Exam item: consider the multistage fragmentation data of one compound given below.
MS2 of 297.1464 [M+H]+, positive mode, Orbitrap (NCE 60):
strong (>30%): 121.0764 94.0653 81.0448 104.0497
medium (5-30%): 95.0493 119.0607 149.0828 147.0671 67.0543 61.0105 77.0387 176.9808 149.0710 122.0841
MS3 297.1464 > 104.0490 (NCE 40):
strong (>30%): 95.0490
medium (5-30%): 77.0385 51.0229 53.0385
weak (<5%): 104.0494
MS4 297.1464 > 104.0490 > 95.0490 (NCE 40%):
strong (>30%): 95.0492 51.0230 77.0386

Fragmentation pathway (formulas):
C15H17N6O+ -(C8H11N5O)-> C7H6N+
- Write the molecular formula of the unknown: C15H16N6O
- Candidate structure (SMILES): Cc1[nH]nc2ncc(NC(=O)C3CCn4cncc4C3)cc12
- Substance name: N-{3-methyl-1H-pyrazolo[3,4-b]pyridin-5-yl}-5H,6H,7H,8H-imidazo[1,5-a]pyridine-7-carboxamide
